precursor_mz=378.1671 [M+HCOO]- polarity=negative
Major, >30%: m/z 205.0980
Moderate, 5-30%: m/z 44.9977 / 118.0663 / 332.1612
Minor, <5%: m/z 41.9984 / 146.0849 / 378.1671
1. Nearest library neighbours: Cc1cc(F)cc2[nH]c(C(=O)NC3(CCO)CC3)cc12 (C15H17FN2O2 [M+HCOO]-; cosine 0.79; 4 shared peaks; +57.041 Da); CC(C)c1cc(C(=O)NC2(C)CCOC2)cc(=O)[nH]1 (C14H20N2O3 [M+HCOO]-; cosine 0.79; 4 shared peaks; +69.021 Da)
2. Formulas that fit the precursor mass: C17H23N3O4 (+0.1 ppm), C13H27F3NO3P (+2.5 ppm), C20H22F3N (-4.6 ppm); 18 CHNOPSFCl formulas within 5 ppm
3. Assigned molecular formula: C17H23N3O4
4. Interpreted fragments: 332.1612 C17H22N3O4-, 205.0980 C11H13N2O2-, 118.0663 C8H8N-, 44.9977 CHO2-
5. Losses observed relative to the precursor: CH2O2 (formic acid from the adduct) to 332.1612
6. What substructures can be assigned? methoxy; urea; carbamate; benzene ring
7. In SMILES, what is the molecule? COC(=O)N1CCc2ccc(NC(=O)NC3CCOCC3)cc2C1
8. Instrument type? Orbitrap ID-X, MSn scans merged into one pseudo-MS2
9. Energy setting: stepped or merged NCE 15/20/40/60
